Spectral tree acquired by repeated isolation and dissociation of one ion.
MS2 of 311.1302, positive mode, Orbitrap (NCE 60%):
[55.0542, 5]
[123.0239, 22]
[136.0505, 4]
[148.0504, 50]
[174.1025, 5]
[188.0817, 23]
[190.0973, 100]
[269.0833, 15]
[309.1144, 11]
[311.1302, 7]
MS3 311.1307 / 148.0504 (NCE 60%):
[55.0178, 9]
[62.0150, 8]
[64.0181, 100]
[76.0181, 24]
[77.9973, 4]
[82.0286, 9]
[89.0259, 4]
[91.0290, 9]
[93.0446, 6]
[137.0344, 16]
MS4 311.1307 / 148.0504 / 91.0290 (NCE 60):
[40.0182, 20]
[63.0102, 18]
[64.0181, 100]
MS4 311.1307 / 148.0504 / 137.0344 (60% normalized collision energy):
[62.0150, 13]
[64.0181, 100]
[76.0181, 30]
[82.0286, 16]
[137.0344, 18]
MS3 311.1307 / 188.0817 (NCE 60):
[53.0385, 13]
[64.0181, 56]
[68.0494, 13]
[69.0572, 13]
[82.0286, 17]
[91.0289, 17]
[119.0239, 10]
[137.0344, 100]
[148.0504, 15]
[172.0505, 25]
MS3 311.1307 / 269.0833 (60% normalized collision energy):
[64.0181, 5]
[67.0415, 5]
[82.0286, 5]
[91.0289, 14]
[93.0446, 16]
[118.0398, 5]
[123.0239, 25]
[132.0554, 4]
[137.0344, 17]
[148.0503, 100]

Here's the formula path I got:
C17H16FN4O+, minus C10H10FN gives C7H6N3O+, minus C2H3NO gives C5H3N2+
C17H16FN4O+, minus C3H6 gives C14H10FN4O+
State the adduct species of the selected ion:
[M+H]+
Provide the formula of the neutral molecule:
C17H15FN4O
Identify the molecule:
4-[5-(2-FLUOROPHENYL)-1,2,4-OXADIAZOL-3-YL]-2-(PYRROLIDIN-1-YL)PYRIDINE
What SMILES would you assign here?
Fc1ccccc1-c1nc(-c2ccnc(N3CCCC3)c2)no1
